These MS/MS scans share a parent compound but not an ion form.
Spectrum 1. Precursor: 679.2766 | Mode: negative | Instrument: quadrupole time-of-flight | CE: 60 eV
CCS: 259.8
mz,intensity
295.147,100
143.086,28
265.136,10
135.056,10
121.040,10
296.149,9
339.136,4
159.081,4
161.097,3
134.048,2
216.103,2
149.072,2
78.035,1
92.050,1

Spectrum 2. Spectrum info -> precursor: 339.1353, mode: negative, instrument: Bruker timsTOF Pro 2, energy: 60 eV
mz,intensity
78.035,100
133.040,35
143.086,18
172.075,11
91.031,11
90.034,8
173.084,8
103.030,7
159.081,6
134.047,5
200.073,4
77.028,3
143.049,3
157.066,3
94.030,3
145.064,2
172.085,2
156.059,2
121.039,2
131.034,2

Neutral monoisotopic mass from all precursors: 340.1419 from 679.2766 as [2M-H]-, 340.1426 from 339.1353 as [M-H]-.
Formula: C19H20N2O4
Fragments: from the [2M-H]- precursor, 295.147 C18H19N2O2-, 265.136 C17H17N2O-, 143.086 C11H11-, 135.056 C7H7N2O-, 121.040 C6H5N2O-
Smiles: COc1ccc2c(c1)CCCC2CNC(=O)c1cccc(C(=O)O)n1
